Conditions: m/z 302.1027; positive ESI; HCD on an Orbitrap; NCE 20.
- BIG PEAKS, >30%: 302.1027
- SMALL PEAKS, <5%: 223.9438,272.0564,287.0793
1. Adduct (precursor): [M+H]+
2. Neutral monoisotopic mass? 301.0950
3. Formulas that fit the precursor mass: C8H17ClFN5O4 (+0.4 ppm), C9H15N7O3S (-0.9 ppm), C16H15NO5 (+1.3 ppm), C11H16ClF4N3 (-4.9 ppm); 19 CHNOPSFCl formulas within 5 ppm
4. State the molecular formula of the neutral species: C16H15NO5
5. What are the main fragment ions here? 287.0793 C15H13NO5+
6. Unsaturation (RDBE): 10
7. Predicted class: Quinolines and derivatives / Benzoquinolines
8. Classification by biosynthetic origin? Alkaloids > Anthranilic acid alkaloids > Acridone alkaloids
9. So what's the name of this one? 1,5-dihydroxy-2,3-dimethoxy-10-methyl-9-acridone
10. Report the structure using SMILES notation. COc1cc2c(c(O)c1OC)c(=O)c1cccc(O)c1n2C
11. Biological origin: Pleiospermium alatum, Glycosmis angustifolia, Glycosmis pentaphylla
